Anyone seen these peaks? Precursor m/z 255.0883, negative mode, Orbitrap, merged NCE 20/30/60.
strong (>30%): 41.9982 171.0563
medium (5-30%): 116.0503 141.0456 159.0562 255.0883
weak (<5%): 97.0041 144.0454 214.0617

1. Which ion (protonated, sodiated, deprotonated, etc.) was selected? [M-H]-
2. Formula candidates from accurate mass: C13H20OS2 (+0.1 ppm), C9H17FO7 (-1.0 ppm), C13H12N4O2 (-1.8 ppm), C8H12F4N4O (+3.3 ppm); 9 CHNOPSFCl formulas within 5 ppm
3. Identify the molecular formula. C13H12N4O2
4. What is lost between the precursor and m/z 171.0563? C3H4N2O
5. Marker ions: 41.9982 = cyanate
6. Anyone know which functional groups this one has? amide, benzene ring, indole
7. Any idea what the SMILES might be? Cc1noc(CNC(=O)c2cc3ccccc3[nH]2)n1
